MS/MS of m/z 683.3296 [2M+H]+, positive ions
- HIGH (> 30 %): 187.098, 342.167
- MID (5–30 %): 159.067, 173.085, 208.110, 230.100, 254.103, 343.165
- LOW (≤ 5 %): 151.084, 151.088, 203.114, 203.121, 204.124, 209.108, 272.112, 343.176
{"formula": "C16H19N7O2", "rdbe": "11", "smiles": "Cn1c(N2CCC(Nc3ncnn4cccc34)C2)cc(=O)n(C)c1=O", "instrument": "Bruker timsTOF Pro 2", "collision_energy": "60 eV", "ccs": "235.3"}
